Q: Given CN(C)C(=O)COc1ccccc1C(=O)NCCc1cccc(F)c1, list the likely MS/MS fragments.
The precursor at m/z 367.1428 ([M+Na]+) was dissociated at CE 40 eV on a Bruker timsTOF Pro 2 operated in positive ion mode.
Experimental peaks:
228.0610	100	C11H11NNaO3+
281.0815	68
228.0670	38
367.1398	24	C19H21FN2NaO3+
73.0462	15
185.0362	14
281.0861	11
282.0794	10
280.0841	7
265.0251	6
257.0853	5	C15H12FNO2+
160.0494	4	C8H9NaO2+
267.0015	3
295.0848	3
Ion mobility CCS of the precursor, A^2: 176.3
